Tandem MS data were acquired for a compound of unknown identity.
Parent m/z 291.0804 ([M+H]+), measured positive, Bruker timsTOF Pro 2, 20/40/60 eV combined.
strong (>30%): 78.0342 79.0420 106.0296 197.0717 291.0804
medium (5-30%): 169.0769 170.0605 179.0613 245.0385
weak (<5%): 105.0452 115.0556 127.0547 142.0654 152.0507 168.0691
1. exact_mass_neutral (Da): 290.0725
2. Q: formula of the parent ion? C14H15N2O3S+
3. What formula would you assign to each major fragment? 245.0385 C12H9N2O2S+, 197.0717 C12H9N2O+, 179.0613 C12H7N2+, 169.0769 C11H9N2+, 106.0296 C6H4NO+, 79.0420 C5H5N+, 78.0342 C5H4N+
4. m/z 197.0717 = C12H9N2O+
5. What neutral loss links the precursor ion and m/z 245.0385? C2H6O
6. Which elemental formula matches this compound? C14H14N2O3S
7. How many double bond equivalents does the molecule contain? 9
8. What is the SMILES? CCS(=O)(=O)c1ccccc1NC(=O)c1cccnc1
